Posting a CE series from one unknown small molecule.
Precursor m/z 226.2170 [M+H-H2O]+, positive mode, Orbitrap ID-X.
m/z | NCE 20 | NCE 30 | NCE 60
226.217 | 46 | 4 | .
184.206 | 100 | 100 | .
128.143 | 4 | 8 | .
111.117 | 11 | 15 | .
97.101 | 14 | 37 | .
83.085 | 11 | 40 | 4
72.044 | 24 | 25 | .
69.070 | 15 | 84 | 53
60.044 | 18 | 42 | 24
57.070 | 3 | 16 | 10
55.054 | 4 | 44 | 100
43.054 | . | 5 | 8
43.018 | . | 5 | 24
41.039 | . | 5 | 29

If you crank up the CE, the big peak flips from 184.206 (C12H26N+) to 55.054 (C4H7+).
- Note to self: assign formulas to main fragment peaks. 184.206 C12H26N+, 111.117 C8H15+, 97.101 C7H13+, 83.085 C6H11+, 72.044 C3H6NO+, 69.070 C5H9+, 60.044 C2H6NO+, 57.070 C4H9+
- Determine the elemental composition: C14H29NO2
- What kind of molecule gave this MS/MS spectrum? Alcohols and polyols
- Resolved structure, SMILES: CC(=O)NCCCCCCCCCC(C)(C)O
